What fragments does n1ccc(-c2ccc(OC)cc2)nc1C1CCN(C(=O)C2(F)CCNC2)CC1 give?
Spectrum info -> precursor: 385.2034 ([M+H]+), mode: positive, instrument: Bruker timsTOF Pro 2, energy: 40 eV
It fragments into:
96.0447 17 C5H6NO+
238.1099 13 C15H14N2O+
239.1182 15 C15H15N2O+
253.1342 100
268.1447 20 C16H18N3O+
270.1606 53 C16H20N3O+
282.1604 14 C17H20N3O+
296.1399 75 C17H18N3O2+
356.1778 23 C20H23FN3O2+
